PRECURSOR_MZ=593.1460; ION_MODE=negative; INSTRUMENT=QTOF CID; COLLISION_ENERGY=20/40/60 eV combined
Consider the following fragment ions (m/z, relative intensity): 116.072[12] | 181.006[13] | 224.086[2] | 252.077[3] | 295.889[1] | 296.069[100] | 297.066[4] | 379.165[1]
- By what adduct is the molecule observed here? [2M-H]-
- Candidate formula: C14H16ClNO4
- Fragment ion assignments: 296.069 C14H15ClNO4-; 181.006 C9H6ClO2-; 116.072 C5H10NO2-
- Chemical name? (2S)-2-[(5-chloro-2,3-dihydro-1-benzofuran-2-yl)formamido]-3-methylbutanoic acid
- Please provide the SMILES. CC(C)C(NC(=O)C1Cc2cc(Cl)ccc2O1)C(=O)O
